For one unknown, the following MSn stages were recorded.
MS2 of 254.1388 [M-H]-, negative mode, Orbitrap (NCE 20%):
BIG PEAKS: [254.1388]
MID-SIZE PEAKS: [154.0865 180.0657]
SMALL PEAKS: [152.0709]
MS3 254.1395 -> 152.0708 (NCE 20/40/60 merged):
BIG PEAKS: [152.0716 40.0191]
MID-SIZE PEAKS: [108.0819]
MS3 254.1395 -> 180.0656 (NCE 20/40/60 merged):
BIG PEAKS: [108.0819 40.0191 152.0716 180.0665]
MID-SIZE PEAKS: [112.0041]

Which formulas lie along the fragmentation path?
C13H20NO4- -(C5H10O2)-> C8H10NO2-
C13H20NO4- -(C4H10O)-> C9H10NO3-
- Which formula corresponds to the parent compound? C13H21NO4
- Compound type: Carboxylic acids and derivatives
- Structure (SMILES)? CC(C)(C)OC(=O)N1C(C(=O)O)CC2CCCC21
